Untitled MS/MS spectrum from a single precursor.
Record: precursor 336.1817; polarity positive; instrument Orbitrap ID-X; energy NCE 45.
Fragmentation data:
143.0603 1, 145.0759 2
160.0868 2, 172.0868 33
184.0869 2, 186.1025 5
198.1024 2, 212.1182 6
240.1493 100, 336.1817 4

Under [M+H]+, neutral M equals 336.1817 - 1.0073 = 335.1744 Da.
13 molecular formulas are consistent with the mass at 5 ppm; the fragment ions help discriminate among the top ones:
C19H21N5O -0.6 ppm, 100%
C11H25N7O3S +1.4 ppm, 70%
C11H23ClFN9 -1.4 ppm, 70%
C16H22FN5O2 -4.0 ppm, 100%
Rather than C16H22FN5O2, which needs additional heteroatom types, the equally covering C19H21N5O is selected (-0.6 ppm, RDBE 12).
MS2 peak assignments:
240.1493 C15H18N3+, loss of C4H4N2O
212.1182 C13H14N3+, loss of C6H8N2O
186.1025 C11H12N3+, loss of C8H10N2O
172.0868 C10H10N3+, loss of C9H12N2O
Match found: C19H21N5O / Cc1nnc(N2CCC(COc3cnccn3)CC2)c2ccccc12
